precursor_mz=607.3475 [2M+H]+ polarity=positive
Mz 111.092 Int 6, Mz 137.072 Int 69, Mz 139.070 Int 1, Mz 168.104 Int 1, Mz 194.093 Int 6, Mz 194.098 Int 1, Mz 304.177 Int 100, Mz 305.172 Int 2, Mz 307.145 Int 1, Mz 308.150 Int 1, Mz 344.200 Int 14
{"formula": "C15H21N5O2", "precursor_ion": "C30H43N10O4+", "fragments": "304.177 C15H22N5O2+; 194.093 C9H12N3O2+; 137.072 C7H9N2O+; 111.092 C6H11N2+", "smiles": "Cc1nn(C)c(C)c1C(=O)N1CCCCCC1c1ncon1", "instrument": "Bruker timsTOF Pro 2", "collision_energy": "40 eV", "ccs": "234.3"}
